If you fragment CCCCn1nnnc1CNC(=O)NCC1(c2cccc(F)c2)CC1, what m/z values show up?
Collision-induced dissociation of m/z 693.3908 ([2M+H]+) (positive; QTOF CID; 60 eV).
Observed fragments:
	71.0358 ... 8%
	100.0623 ... 3%
	126.0402 ... 2%
	127.0987 ... 36%
	156.1254 ... 100%
